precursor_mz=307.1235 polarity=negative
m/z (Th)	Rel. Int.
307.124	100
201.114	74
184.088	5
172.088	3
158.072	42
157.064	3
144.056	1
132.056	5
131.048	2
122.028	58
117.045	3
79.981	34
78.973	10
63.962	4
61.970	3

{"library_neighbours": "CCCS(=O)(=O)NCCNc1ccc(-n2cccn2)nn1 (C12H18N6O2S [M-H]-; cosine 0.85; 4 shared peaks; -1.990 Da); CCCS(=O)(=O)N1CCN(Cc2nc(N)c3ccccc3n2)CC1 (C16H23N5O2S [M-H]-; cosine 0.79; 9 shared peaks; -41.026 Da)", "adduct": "[M-H]-", "neutral_mass": "308.1307", "formula": "C14H20N4O2S", "fragments": "201.114 C11H13N4-, 158.072 C9H8N3-, 122.028 C3H8NO2S-, 79.981 H2NO2S-, 78.973 HNO2S-", "smiles": "CCCS(=O)(=O)N1CCN(c2nc3ccccc3[nH]2)CC1", "instrument": "Orbitrap ID-X", "collision_energy": "merged NCE 20/30/60"}
